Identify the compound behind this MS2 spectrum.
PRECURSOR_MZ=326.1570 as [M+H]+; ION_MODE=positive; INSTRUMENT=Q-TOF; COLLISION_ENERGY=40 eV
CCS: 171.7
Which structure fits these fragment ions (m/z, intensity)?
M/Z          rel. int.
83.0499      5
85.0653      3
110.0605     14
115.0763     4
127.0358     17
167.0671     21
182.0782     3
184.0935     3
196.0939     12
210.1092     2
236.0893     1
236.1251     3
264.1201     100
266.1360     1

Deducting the [M+H]+ adduct from the precursor gives 326.1570 - 1.0073 = 325.1497 Da.
Formula: C17H21F2NO3, +2.4 ppm, RDBE 7 (one of 32 candidates at 10 ppm).
Top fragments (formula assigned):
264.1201 C15H16F2NO+, loss of C2H6O2
196.0939 C11H12F2N+, loss of C6H10O3
167.0671 C10H9F2+, loss of C7H13NO3
127.0358 C7H5F2+, loss of C10H17NO3
110.0605 C6H8NO+, loss of C11H14F2O2
Structure: Fc1cccc(F)c1C1CCN(C(=O)C2(OC)CCOCC2)C1 (C17H21F2NO3).
